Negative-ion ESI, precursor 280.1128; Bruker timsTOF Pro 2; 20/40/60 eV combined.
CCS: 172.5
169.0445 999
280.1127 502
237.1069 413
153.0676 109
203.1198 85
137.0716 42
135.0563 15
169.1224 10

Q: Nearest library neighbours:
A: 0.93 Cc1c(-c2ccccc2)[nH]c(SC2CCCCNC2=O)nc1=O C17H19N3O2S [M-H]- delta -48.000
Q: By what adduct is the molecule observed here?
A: [M-H]-
Q: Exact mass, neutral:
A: 281.1198
Q: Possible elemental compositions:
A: C13H16F5N (-0.8 ppm), C13H19N3O2S (+1.0 ppm), C18H16FNO (-5.4 ppm); 22 CHNOPSFCl formulas within 10 ppm
Q: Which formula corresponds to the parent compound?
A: C13H19N3O2S
Q: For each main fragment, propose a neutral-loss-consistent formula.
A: 237.1069 C12H17N2OS-; 169.0445 C7H9N2OS-; 137.0716 C7H9N2O-
Q: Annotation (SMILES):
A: CCCc1cc(O)nc(SC2CCCCNC2=O)n1
